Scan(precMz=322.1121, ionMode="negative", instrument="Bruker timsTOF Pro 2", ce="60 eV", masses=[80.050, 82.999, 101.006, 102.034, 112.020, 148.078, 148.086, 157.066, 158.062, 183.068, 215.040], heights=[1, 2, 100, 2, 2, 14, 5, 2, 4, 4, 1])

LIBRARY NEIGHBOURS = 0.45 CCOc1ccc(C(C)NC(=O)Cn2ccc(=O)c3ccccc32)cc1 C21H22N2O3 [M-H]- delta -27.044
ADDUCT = [M-H]-
NEUTRAL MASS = 323.1191
FORMULA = C16H21NO4S
NAME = 1-(2-ethylbenzoyl)-4-methanesulfinylpiperidine-4-carboxylic acid
SMILES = CCc1ccccc1C(=O)N1CCC(C(=O)O)(S(C)=O)CC1
